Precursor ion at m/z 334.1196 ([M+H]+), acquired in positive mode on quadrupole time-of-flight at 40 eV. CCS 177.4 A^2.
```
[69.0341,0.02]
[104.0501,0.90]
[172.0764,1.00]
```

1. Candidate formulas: C19H15N3O3 (+2.9 ppm), C11H20ClN7OS (-4.6 ppm), C16H19N3O3S (-7.2 ppm), C14H13F2N7O (-7.9 ppm), C13H20ClN3O5 (+9.5 ppm); 70 CHNOPSFCl formulas within 10 ppm
2. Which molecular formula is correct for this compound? C19H15N3O3
3. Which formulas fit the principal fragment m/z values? 172.0764 C11H10NO+
4. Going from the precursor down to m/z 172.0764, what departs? C8H6N2O2
5. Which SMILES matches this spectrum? c1(-c2nc(Cn3c(-c4ccccc4)noc3=O)c(C)o2)ccccc1
